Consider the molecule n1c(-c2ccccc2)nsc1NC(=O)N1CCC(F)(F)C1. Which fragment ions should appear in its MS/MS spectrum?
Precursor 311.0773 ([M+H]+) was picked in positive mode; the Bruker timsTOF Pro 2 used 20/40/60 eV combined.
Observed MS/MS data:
strong (>30%): 136.0225 204.0233 311.0778
medium (5-30%): 86.0404 94.0293 104.0502 108.0630 114.0358 134.0423 206.0214 208.0357
weak (<5%): 128.0505
Ion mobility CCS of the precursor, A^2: 169.6
